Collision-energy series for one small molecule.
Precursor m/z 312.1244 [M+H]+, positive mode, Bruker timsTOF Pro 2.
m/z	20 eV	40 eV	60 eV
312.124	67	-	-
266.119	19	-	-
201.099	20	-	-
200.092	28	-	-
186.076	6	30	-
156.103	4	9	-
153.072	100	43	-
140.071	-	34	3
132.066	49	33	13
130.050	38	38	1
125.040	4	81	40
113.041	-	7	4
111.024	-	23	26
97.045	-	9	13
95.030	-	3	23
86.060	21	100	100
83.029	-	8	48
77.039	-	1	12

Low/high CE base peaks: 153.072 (C9H10FO+) / 86.060 (C4H8NO+).
- Main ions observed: 266.119 C14H17FNO3+, 201.099 C9H15NO4+, 200.092 C9H14NO4+, 186.076 C8H12NO4+, 153.072 C9H10FO+, 140.071 C7H10NO2+, 132.066 C5H10NO3+, 130.050 C5H8NO3+
- Provide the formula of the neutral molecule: C15H18FNO5
- Compound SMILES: CCC(Oc1ccccc1F)C(=O)N1CCOC(C(=O)O)C1
